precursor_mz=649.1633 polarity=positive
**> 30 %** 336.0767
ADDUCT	[2M+Na]+
FORMULA	C16H12FN3O3
INSTRUMENT	Bruker timsTOF Pro 2
COLLISION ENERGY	20 eV
CCS	265.8
